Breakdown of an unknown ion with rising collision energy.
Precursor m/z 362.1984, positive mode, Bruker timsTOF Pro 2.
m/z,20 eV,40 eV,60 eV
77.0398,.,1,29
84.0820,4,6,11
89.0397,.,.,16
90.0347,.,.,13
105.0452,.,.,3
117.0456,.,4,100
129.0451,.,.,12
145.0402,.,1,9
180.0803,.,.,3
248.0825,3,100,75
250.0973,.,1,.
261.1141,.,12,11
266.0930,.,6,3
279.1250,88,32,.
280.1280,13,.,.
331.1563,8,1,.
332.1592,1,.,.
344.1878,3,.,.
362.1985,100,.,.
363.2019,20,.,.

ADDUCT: [M+H]+
FRAGMENTS: 279.1250 C16H15N4O+; 261.1141 C16H13N4+; 248.0825 C15H10N3O+; 129.0451 C8H5N2+; 84.0820 C5H10N+; 77.0398 C6H5+
FORMULA: C21H23N5O
SMILES: CN(C(=O)c1nc(-c2ccccc2)n(-c2ccccc2)n1)C1CCNCC1
